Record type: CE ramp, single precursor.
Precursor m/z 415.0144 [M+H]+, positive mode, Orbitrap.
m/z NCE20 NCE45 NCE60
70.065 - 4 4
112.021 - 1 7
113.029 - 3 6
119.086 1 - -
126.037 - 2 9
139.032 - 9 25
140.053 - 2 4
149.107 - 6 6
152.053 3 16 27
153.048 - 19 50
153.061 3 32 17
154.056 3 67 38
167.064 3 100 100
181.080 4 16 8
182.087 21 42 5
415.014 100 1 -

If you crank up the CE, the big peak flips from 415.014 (C16H20BrN2O2S2+) to 167.064 (C8H11N2S+).
fragments: 182.087 C9H14N2S+, 181.080 C9H13N2S+, 167.064 C8H11N2S+, 154.056 C7H10N2S+, 153.061 C8H11NS+, 153.048 C7H9N2S+, 152.053 C8H10NS+, 139.032 C6H7N2S+
formula: C16H19BrN2O2S2
smiles: Cc1ccc(Br)c(S(=O)(=O)N(C)C2CCCc3nc(C)sc32)c1
